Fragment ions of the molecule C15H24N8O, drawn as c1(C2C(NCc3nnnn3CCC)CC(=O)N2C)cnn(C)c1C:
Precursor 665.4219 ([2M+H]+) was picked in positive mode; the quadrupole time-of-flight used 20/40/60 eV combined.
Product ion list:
medium (5 to 30%):
302.1736 [C14H20N7O+]	125.0718 [C6H9N2O+]	190.0991 [C10H12N3O+]	162.1032 [C9H12N3+]	178.0970 [C9H12N3O+]
strong (over 30%):
333.2153 [C15H25N8O+]	237.1460 [C10H17N6O+]
Ion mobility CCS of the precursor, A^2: 257.9
